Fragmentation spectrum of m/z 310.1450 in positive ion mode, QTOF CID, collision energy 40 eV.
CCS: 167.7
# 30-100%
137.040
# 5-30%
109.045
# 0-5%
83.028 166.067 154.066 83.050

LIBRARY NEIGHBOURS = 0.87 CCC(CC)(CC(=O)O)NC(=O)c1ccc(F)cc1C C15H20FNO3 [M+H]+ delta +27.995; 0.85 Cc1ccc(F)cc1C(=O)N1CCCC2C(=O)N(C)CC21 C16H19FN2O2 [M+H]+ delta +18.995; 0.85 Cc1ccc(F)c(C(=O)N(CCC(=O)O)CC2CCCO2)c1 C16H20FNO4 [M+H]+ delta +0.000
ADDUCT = [M+H]+
FORMULA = C16H20FNO4
DIAGNOSTIC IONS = 109.045 = fluorobenzyl
GROUPS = carboxylic acid; amide; benzene ring; aryl fluoride
SMILES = Cc1ccc(F)c(C(=O)N(CCC(=O)O)C2CCOCC2)c1
